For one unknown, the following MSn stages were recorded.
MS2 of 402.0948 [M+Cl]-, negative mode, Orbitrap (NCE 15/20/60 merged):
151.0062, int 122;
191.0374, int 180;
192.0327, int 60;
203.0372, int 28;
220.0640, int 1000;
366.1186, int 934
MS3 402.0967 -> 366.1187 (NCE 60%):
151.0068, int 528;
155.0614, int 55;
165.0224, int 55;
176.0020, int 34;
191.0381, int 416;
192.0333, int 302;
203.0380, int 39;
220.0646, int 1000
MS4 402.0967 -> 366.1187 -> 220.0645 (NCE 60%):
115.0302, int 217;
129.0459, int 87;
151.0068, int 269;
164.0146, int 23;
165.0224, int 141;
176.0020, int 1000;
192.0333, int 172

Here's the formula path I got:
C18H20Cl2F2N3O- -(ClH)-> C18H19ClF2N3O- -(C7H8F2O)-> C11H11ClN3-
- Assigned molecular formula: C18H20ClF2N3O
- Structural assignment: O=C(C1CCC(F)(F)CC1)N1CCCC1c1nc2ccc(Cl)cc2[nH]1
